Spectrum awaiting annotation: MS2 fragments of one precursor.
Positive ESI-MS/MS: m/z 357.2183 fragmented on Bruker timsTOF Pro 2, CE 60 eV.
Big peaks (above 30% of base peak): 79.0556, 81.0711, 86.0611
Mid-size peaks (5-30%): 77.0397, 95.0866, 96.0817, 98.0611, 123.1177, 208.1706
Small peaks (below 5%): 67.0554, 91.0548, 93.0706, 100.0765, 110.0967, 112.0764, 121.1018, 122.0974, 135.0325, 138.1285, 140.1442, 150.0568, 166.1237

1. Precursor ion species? [M+H]+
2. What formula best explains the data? C21H28N2O3
3. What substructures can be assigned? amide; methoxy; nitrile; benzene ring; piperidine
4. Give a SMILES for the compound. C12CCCCC1N(C(=O)CCCOc1ccc(C#N)cc1OC)CCC2
